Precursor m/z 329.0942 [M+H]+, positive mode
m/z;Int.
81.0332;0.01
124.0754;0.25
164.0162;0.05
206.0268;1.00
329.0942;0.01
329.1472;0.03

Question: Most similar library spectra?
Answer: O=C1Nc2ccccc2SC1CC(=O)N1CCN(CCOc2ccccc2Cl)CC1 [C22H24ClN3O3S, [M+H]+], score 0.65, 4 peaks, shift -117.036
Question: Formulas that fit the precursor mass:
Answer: C17H16N2O3S (-3.8 ppm), C14H26Cl2S2 (+5.0 ppm), C9H17FN4O6S (+5.0 ppm); 42 CHNOPSFCl formulas within 5 ppm
Question: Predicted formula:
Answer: C17H16N2O3S
Question: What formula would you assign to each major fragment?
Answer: 206.0268 C10H8NO2S+; 164.0162 C8H6NOS+; 124.0754 C7H10NO+
Question: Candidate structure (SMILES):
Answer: COc1ccccc1NC(=O)CC1Sc2ccccc2NC1=O
Question: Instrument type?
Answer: Orbitrap ID-X
Question: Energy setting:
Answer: NCE 15%
